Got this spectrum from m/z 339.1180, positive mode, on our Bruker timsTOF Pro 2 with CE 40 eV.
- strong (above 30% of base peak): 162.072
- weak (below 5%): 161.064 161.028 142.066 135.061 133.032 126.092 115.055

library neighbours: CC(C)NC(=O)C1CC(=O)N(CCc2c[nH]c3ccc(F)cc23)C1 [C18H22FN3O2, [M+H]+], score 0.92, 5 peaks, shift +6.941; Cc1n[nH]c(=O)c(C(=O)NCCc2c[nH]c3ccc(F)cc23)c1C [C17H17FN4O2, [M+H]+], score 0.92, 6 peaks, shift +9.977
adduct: [M+H]+
candidate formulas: C17H23O3PS (+0.5 ppm), C16H19FN2O3S (+2.0 ppm), C12H23Cl2F3N2O (-9.6 ppm); 83 CHNOPSFCl formulas within 10 ppm
formula: C16H19FN2O3S
smiles: O=C(CC1CCS(=O)(=O)C1)NCCc1c[nH]c2cc(F)ccc12
